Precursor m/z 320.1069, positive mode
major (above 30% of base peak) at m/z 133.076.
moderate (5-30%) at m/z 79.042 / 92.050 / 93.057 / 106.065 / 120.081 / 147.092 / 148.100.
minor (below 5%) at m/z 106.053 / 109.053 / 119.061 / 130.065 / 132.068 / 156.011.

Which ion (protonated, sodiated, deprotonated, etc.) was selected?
[M+H]+
What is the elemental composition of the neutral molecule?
C15H17N3O3S
Write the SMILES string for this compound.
COc1ccc(S(=O)(=O)N(Cc2cccnc2)C2CC2)cn1
Proper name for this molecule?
N-cyclopropyl-6-methoxy-N-[(pyridin-3-yl)methyl]pyridine-3-sulfonamide
Instrument:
Bruker timsTOF Pro 2
Collision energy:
40 eV
CCS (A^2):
175.9
